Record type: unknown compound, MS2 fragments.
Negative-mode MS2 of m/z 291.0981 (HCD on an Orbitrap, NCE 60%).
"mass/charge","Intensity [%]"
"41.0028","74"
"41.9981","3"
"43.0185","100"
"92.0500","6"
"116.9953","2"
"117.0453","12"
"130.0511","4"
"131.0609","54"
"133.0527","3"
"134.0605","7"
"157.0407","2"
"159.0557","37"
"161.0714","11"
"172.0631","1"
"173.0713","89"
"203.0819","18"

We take [M-H]-, so the intact neutral weighs 291.0981 + 1.0073 = 292.1054 Da.
Considering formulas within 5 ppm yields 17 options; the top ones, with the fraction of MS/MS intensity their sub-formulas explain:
C9H17ClN6O3 +1.1 ppm, 50%
C12H18F2N2O2S -1.1 ppm, 64%
C8H17N6O4P +1.7 ppm, 98%
C14H16N2O5 -1.9 ppm, 98%
C15H17FN2OS +2.8 ppm, 94%
Tied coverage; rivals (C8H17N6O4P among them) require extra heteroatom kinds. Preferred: C14H16N2O5, -1.9 ppm, RDBE 8.
Fragment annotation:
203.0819 C11H11N2O2-, loss of C3H4O3
173.0713 C10H9N2O-, loss of C4H6O4
159.0557 C9H7N2O-, loss of C5H8O4
131.0609 C8H7N2-, loss of C6H8O5
117.0453 C7H5N2-, loss of C7H10O5
43.0185 C2H3O-, loss of C12H12N2O4
41.0028 C2HO-, loss of C12H14N2O4
Formula C14H16N2O5 - structure CC(=O)Nc1ccc(C(=O)N2CCOC(C(=O)O)C2)cc1.
